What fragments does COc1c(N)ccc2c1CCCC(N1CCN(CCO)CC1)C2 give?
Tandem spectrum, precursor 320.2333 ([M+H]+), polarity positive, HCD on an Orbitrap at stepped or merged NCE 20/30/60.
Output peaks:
190.1225=100; 159.1043=16; 158.0964=15; 175.0993=14; 320.2331=14; 161.0836=12; 162.0914=6; 160.0758=5; 146.0601=5; 144.0808=4;
143.0730=4; 131.0856=4
